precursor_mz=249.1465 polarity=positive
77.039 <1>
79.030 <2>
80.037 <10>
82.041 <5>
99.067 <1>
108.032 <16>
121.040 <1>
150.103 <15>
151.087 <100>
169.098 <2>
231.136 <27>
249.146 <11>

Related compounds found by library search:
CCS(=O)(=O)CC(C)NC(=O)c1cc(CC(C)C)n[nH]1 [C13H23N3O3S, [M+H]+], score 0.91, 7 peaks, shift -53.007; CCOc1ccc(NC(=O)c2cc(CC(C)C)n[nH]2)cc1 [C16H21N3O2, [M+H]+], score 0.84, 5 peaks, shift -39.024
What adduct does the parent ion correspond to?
[M+H]+
Candidate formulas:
C11H16N6O (+2.7 ppm), C10H21ClN4O (-4.7 ppm), C10H20N2O5 (+8.1 ppm), C15H20O3 (-8.1 ppm); 11 CHNOPSFCl formulas within 10 ppm
Elemental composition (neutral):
C11H16N6O
Formula, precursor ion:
C11H17N6O+
SMILES:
CC(C)Cc1cc(C(=O)NCc2nnc[nH]2)[nH]n1
Instrument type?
Bruker timsTOF Pro 2
Collision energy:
20/40/60 eV combined
CCS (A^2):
163.8
